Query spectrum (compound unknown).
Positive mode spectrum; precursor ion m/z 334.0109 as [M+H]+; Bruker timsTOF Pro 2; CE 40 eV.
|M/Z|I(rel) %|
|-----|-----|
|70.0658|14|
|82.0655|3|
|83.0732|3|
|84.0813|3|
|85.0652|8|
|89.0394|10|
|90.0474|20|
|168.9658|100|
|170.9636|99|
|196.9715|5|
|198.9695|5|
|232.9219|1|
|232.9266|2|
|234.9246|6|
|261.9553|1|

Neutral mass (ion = [M+H]+): 334.0109 - 1.0073 = 333.0036 Da.
Elemental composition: C12H16BrNO3S, +0.6 ppm, RDBE 5.
Interpretation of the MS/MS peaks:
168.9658 C7H6Br+, loss of C5H11NO3S
90.0474 C7H6+, loss of C5H11BrNO3S
89.0394 C7H5+, loss of C5H12BrNO3S
85.0652 C5H9O+, loss of C7H8BrNO2S
84.0813 C5H10N+, loss of C7H7BrO3S
70.0658 C4H8N+, loss of C8H9BrO3S; pyrrolinium (proline/pyrrolidine immonium)
These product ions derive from Cc1cc(Br)cc(S(=O)(=O)N2CCCC2CO)c1, molecular formula C12H16BrNO3S.
